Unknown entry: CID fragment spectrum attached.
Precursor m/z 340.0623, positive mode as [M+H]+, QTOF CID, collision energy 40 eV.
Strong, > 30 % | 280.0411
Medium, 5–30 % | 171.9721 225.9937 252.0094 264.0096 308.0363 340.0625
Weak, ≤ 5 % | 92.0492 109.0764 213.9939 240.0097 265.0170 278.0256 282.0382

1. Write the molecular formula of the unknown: C15H15Cl2N3O2
2. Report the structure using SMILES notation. COC(=O)C1CCc2nnc(-c3cc(Cl)ccc3Cl)n2CC1
